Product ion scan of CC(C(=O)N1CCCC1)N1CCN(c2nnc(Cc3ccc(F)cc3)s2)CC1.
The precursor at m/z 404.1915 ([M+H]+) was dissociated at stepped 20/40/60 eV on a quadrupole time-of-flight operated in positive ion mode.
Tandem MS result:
{"mass_to_charge": [96.0820, 109.0458, 134.0408, 177.0831, 236.0661, 262.0819, 305.1240, 404.1928], "relInt": [9, 14, 5, 4, 43, 28, 100, 77], "ion": ["C6H10N+", "C7H6F+", "", "", "C11H11FN3S+", "C13H13FN3S+", "C15H18FN4S+", "C20H27FN5OS+"]}
